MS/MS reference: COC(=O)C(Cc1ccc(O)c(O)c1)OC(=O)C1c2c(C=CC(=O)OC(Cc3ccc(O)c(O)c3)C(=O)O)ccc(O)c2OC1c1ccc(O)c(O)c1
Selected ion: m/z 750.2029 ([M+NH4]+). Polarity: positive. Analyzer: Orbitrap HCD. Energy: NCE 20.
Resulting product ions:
Peak m/z	intensity (%)	annotation
181.0491	90	C9H9O4+
295.0602	21	C17H11O5+
323.0551	100	C18H11O6+
341.0656	11	C18H13O7+
521.1078	64	C27H21O11+
